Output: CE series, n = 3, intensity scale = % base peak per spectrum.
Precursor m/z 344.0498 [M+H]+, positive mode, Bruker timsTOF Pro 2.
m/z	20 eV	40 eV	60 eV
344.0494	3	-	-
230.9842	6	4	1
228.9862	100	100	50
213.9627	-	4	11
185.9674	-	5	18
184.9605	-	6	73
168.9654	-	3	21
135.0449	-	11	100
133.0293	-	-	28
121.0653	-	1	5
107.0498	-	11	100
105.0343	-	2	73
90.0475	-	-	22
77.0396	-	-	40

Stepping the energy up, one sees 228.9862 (C9H10BrO2+) lose its lead to 107.0498 (C7H7O+).
Formula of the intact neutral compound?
C14H18BrNO4
Give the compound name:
1-[(2-bromo-3,4-dimethoxyphenyl)methyl]pyrrolidine-2-carboxylic acid
Structure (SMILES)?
COc1ccc(CN2CCCC2C(=O)O)c(Br)c1OC
